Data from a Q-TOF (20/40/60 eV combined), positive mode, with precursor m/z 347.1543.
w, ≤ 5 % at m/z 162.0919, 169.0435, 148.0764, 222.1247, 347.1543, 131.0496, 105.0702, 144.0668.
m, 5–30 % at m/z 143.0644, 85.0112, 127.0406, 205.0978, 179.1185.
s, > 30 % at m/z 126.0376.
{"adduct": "[M+H]+", "formula": "C17H22N4O2S", "smiles": "CNC(=O)c1cccc(CCNC(=O)NC(C)c2csc(C)n2)c1"}
